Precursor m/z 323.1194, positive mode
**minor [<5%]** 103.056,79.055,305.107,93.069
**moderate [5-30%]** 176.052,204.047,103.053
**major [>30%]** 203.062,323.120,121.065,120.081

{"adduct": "[M+H-H2O]+", "neutral_mass": "340.1223", "formula": "C19H17FN2O3", "rdbe": "12", "groups": "amide; alcohol; benzene ring; aryl fluoride", "smiles": "c1(-c2ccc(F)cc2)nc(CC(=O)NC(CO)c2ccccc2)co1", "instrument": "Bruker timsTOF Pro 2", "collision_energy": "20 eV", "ccs": "173.6"}
